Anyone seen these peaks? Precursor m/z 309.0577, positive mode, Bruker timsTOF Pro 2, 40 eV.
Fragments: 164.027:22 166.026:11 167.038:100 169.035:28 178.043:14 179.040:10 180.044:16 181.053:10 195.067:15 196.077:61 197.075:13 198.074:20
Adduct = [M+H]+
Formula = C13H13ClN4OS
Precursor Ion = C13H14ClN4OS+
Smiles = CN1CCCN(C(=O)c2cnsn2)c2cc(Cl)ccc21
Name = 7-chloro-1-methyl-5-(1,2,5-thiadiazole-3-carbonyl)-2,3,4,5-tetrahydro-1H-1,5-benzodiazepine
